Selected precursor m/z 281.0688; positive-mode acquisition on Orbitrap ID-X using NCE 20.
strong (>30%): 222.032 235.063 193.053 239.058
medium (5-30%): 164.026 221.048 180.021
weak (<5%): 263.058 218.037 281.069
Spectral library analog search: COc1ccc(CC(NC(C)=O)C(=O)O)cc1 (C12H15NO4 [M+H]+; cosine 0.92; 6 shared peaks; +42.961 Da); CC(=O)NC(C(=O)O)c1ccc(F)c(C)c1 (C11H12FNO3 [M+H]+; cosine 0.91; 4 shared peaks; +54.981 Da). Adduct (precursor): [M+H]+. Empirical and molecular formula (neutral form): C13H13ClN2O3. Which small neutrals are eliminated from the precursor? C2H2O (ketene) to 239.058, CH2O2 (formic acid (or H2O + CO)) to 235.063. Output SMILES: CC(=O)NC(Cc1c[nH]c2c(Cl)cccc12)C(=O)O.
